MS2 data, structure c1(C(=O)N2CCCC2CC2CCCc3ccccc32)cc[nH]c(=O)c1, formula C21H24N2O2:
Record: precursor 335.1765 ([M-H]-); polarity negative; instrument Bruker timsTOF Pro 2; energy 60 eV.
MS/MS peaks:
{[66.034, 5%] [93.022, 20%] [94.030, 67%] [136.040, 6%] [149.037, 4%] [161.036, 19%] [174.042, 5%] [175.050, 10%] [189.067, 33%] [201.068, 9%] [203.083, 100%] [335.179, 6%]}
CCS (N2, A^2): 186.9
